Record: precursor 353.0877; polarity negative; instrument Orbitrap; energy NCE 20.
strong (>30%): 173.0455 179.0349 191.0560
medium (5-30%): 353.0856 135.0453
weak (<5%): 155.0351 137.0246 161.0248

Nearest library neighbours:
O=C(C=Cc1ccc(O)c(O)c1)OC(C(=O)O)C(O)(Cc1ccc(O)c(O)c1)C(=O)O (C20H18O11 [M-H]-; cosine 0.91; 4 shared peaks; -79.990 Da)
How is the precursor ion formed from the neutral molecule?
[M-H]-
Possible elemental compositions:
C16H18O9 (-0.3 ppm), C12H14F4N4O4 (-0.4 ppm), C13H15F5N4S (+3.4 ppm); 57 CHNOPSFCl formulas within 5 ppm
What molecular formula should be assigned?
C16H18O9
Peak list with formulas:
191.0560 C7H11O6-, 179.0349 C9H7O4-, 173.0455 C7H9O5-
Indicative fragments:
191.0560 = quinate; 179.0349 = caffeate
Natural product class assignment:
Shikimates and Phenylpropanoids / Phenylpropanoids (C6-C3) / Cinnamic acids and derivatives
Give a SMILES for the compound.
OC1CC(O)(C(=O)O)CC(O)C1OC(=O)C=Cc1ccc(O)c(O)c1
Has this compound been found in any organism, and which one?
Prunus domestica, Morus alba, Cynara cardunculus and 23 more
